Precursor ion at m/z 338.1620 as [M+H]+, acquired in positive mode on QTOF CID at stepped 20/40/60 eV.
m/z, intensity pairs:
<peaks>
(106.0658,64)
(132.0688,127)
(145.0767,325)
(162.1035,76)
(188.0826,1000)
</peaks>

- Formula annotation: C18H19N5O2
- Inferred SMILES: N(C(=O)NCCc1cn2ccccc2n1)C(C(N)=O)c1ccccc1
